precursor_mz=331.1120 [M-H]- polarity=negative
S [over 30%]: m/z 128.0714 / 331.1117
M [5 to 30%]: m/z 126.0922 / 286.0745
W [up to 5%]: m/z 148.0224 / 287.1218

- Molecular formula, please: C17H20N2O3S
- Assign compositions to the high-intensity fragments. 148.0224 C8H6NS-; 128.0714 C6H10NO2-; 126.0922 C7H12NO-
- Functional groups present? carboxylic acid; amide; benzene ring; piperidine; thiazole
- Annotated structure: O=C(O)C1CCCCN1C(=O)CCCc1nc2ccccc2s1
- What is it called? (2R)-1-[4-(1,3-benzothiazol-2-yl)butanoyl]piperidine-2-carboxylic acid
- Which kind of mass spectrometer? Bruker timsTOF Pro 2
- Energy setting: 20 eV
- Collision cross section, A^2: 251.2
